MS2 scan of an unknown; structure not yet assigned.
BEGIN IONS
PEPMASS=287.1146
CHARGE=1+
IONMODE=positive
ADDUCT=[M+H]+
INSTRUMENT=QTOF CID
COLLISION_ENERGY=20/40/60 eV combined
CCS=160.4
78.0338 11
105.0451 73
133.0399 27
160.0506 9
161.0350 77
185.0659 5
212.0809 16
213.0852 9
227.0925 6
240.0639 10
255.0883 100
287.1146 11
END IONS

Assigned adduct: [M+H]+. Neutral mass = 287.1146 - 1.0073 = 286.1073 Da.
32 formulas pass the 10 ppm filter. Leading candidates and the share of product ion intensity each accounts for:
C14H14N4O3 +2.6 ppm, 86%
C9H15ClN8O +5.6 ppm, 35%
C8H15N8O2P +6.2 ppm, 71%
Result: C14H14N4O3 explains the most MS/MS signal at +2.6 ppm, RDBE 10.
Fragment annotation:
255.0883 C13H11N4O2+, loss of methanol (CH4O)
227.0925 C12H11N4O+, loss of C2H4O2
133.0399 C7H5N2O+, loss of C7H10N2O2
105.0451 C6H5N2+, loss of C8H10N2O3
Substructure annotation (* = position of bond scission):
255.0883 *CC1(c2noc(-c3cccc4[nH]c(=O)[nH]c34)n2)CC1
133.0399 *c1cccc2[nH]c(=O)[nH]c12
Record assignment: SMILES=COCC1(c2noc(-c3cccc4[nH]c(=O)[nH]c34)n2)CC1; formula=C14H14N4O3
